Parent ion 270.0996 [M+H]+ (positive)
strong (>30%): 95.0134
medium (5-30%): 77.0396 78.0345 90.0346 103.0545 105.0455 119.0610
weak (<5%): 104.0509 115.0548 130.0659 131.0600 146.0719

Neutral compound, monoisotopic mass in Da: 269.0913. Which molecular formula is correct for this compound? C13H11N5O2. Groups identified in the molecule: amide, benzene ring, furan. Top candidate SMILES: Cc1nnnn1-c1cccc(NC(=O)c2ccco2)c1. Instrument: Bruker timsTOF Pro 2. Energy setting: 60 eV. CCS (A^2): 165.5.
